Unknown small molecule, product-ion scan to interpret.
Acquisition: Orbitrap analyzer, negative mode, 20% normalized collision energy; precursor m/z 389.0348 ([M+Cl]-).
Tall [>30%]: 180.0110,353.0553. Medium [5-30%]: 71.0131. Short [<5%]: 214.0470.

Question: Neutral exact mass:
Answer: 354.0650
Question: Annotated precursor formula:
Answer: C16H13ClF3N2O2S-
Question: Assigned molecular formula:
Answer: C16H13F3N2O2S
Question: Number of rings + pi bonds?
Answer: 10
Question: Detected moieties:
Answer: amide, benzene ring, thiophene, trifluoromethyl
Question: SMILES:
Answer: O=C(Nc1ccccc1C(F)(F)F)C1CN(C(=O)c2cccs2)C1
